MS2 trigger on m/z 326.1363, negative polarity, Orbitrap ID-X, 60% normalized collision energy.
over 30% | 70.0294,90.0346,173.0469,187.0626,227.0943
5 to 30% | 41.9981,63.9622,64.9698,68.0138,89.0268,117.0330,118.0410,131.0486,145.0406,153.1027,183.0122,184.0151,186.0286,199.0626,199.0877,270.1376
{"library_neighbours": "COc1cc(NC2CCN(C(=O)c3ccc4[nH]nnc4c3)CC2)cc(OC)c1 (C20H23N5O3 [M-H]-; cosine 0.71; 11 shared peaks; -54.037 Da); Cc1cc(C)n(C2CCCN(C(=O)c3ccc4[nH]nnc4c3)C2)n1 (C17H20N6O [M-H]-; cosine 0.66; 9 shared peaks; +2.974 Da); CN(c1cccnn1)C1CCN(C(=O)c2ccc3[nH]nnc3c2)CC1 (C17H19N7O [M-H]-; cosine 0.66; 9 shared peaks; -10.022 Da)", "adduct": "[M-H]-", "formula": "C15H17N7O2"}
